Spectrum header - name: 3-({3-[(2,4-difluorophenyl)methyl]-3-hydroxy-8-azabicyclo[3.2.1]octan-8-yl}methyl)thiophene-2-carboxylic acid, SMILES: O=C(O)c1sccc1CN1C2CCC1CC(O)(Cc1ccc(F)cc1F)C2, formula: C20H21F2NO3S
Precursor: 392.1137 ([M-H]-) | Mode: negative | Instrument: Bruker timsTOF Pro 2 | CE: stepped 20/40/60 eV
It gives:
s above 30% of base peak: [127.0362 328.1191 392.1146]
m 5-30%: [107.0308 220.0801 310.1080 330.1146]
w below 5%: [87.0243]
CCS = 185.5
